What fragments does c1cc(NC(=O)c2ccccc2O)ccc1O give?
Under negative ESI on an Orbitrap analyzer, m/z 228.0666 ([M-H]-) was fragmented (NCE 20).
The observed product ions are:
High	228.0659
Mid	210.0553
Low	134.0243, 93.0342
